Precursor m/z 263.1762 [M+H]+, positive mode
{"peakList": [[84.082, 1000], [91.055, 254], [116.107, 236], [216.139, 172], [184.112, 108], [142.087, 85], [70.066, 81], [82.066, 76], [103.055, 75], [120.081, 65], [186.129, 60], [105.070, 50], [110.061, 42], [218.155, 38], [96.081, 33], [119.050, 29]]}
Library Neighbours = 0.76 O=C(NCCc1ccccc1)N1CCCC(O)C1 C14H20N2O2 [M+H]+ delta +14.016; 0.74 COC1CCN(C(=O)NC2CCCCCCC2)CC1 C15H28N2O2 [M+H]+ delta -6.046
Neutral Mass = 262.1681
Formula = C15H22N2O2
Fragments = 216.139 C14H18NO+, 184.112 C13H14N+, 116.107 C6H14NO+, 91.055 C7H7+, 84.082 C5H10N+
Diagnostic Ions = 91.055 = benzyl/tropylium; 84.082 = tetrahydropyridinium (piperidine type)
Smiles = COC1CCCN(C(=O)C(CN)c2ccccc2)C1
Instrument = Bruker timsTOF Pro 2
Collision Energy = 40 eV
Ccs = 162.3
